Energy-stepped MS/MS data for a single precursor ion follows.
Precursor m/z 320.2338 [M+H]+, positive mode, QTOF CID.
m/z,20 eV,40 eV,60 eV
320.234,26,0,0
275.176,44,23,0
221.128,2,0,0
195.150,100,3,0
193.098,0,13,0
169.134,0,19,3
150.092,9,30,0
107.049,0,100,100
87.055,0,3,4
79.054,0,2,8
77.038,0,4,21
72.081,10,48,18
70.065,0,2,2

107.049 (C7H7O+) becomes the base peak at high energy, while 195.150 (C11H19N2O+) holds that role at low energy.
Which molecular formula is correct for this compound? C18H29N3O2. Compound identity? 3-(cyclopentylmethyl)-1-[2-(dimethylamino)ethyl]-1-[(3-hydroxyphenyl)methyl]urea. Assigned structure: CN(C)CCN(Cc1cccc(O)c1)C(=O)NCC1CCCC1.
